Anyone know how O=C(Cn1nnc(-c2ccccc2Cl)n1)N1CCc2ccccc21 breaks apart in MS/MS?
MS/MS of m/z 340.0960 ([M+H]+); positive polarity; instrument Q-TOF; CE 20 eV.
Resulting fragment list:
≤ 5 %	118.0661 [C8H8N+], 146.0607 [C9H8NO+], 284.0962, 297.0798
> 30 %	132.0815 [C9H10N+], 160.0764 [C10H10NO+], 340.0971 [C17H15ClN5O+]
CCS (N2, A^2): 181.4
